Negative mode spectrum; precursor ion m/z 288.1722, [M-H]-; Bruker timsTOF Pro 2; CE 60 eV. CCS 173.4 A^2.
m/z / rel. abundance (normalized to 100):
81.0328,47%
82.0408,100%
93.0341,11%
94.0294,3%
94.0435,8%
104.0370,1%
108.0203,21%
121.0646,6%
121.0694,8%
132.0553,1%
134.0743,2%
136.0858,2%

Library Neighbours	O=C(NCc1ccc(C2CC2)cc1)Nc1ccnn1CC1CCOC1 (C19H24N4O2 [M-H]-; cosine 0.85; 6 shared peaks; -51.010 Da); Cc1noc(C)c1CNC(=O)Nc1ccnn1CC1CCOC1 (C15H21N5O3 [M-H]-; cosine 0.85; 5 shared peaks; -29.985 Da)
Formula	C16H23N3O2
Fragments	108.0203 C4H2N3O-, 82.0408 C3H4N3-, 81.0328 C5H5O-
Smiles	O=C(CC1=CCCCC1)Nc1ccnn1CC1CCOC1
